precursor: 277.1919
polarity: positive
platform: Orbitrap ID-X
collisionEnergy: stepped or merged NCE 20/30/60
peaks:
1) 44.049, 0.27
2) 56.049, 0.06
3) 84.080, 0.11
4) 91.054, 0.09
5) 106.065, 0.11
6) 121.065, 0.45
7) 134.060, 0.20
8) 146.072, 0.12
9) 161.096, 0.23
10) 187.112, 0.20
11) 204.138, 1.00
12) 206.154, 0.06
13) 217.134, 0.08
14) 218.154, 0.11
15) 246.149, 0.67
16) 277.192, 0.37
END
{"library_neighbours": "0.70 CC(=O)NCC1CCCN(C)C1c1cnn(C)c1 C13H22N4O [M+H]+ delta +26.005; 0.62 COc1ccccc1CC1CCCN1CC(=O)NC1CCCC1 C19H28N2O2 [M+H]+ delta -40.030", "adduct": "[M+H]+", "formula": "C16H24N2O2", "fragments": "246.149 C15H20NO2+; 204.138 C13H18NO+; 187.112 C13H15O+; 161.096 C11H13O+; 146.072 C10H10O+; 134.060 C8H8NO+; 121.065 C8H9O+; 44.049 C2H6N+", "rdbe": "6", "groups": "amide; methoxy; tertiary amine; benzene ring; piperidine", "smiles": "COc1ccc(C2C(CNC(C)=O)CCCN2C)cc1"}
